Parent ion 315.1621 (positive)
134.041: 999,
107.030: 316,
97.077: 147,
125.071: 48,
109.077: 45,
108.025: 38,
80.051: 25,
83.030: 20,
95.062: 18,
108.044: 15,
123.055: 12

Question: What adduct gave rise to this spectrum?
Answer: [M+H]+
Question: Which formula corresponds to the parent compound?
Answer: C17H19FN4O
Question: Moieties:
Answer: secondary amine, nitrile, benzene ring, pyrazole, aryl fluoride
Question: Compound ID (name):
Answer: 3-({[(2R,3S)-2-(1,3-dimethyl-1H-pyrazol-4-yl)oxolan-3-yl]amino}methyl)-4-fluorobenzonitrile
Question: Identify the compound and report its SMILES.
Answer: Cc1nn(C)cc1C1OCCC1NCc1cc(C#N)ccc1F
Question: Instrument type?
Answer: Bruker timsTOF Pro 2
Question: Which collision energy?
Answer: 60 eV
Question: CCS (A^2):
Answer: 166.8
